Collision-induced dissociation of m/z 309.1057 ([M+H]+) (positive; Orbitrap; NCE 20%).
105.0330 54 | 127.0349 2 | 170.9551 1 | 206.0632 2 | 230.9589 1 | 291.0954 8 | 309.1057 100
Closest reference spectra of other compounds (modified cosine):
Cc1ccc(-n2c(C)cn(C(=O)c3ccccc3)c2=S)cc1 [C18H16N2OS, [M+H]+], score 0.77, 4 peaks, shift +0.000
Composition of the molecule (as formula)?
C18H16N2OS
Indicative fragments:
105.0330 = benzoyl
Sum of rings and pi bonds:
12
Functional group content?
amide, benzene ring, thiazole
Putative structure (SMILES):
Cc1ccc(-c2csc(NC(=O)c3ccccc3)n2)c(C)c1
Library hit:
INH1
